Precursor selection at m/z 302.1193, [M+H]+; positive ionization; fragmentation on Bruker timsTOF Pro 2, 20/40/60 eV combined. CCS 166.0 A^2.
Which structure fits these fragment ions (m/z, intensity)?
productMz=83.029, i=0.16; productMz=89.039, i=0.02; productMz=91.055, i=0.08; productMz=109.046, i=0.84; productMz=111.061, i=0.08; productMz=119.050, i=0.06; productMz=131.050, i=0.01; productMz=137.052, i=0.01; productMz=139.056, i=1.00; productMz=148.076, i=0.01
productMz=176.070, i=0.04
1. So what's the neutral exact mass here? 301.1114
2. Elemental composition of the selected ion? C17H17FNO3+
3. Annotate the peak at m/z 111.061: C7H8F+
4. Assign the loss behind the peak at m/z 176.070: C7H7FO
5. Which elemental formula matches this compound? C17H16FNO3
6. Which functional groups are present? amide, methoxy, benzene ring, aryl fluoride
7. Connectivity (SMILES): COc1ccc(F)cc1CNC(=O)C1COc2ccccc21
